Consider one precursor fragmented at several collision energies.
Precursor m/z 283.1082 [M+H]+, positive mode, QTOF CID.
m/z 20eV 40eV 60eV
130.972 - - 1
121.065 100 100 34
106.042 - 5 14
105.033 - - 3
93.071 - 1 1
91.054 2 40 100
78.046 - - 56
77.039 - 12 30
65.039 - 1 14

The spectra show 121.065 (C8H9O+) as the strongest signal at low energy, with 91.054 (C7H7+) taking its place at high energy.
Which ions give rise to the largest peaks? 121.065 C8H9O+; 106.042 C7H6O+; 91.054 C7H7+; 78.046 C6H6+; 77.039 C6H5+; 65.039 C5H5+
Which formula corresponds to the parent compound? C16H14N2O3
Write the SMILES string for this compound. COc1cccc(COc2ccccc2-c2nnco2)c1
